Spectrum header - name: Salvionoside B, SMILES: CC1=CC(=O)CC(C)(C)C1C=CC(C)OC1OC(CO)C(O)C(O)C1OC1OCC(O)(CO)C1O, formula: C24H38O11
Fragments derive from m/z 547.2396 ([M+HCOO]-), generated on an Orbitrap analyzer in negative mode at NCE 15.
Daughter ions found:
89.0243 | 9
131.0349 | 5
149.0454 | 78
161.0453 | 6
191.0557 | 14
233.0657 | 49
293.0862 | 100
311.0966 | 90
